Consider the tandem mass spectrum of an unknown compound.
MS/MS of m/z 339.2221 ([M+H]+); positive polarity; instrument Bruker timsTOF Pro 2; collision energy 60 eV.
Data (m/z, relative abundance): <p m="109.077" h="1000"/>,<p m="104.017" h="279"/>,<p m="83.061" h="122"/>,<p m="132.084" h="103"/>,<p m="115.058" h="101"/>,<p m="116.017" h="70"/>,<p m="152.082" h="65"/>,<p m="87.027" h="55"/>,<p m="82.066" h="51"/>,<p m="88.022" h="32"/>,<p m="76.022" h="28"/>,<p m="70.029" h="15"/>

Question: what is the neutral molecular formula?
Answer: C17H30N4OS
Question: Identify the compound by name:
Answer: N-[1-(1-tert-butyl-3-methyl-1H-pyrazol-4-yl)ethyl]-5-methyl-1,4-thiazepane-4-carboxamide
Question: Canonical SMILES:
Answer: Cc1nn(C(C)(C)C)cc1C(C)NC(=O)N1CCSCCC1C
